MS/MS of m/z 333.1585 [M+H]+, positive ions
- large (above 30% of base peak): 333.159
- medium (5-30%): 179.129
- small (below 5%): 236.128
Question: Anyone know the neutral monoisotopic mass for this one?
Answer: 332.1516
Question: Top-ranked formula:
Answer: C16H21ClN6
Question: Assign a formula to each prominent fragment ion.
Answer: 179.129 C9H15N4+
Question: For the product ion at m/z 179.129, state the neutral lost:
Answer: C7H7ClN2
Question: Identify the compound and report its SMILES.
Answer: Cc1cc(N(C)C)nc(N2CCN(c3ccc(Cl)cn3)CC2)n1
Question: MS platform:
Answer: Orbitrap ID-X
Question: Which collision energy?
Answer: 20% (normalized)
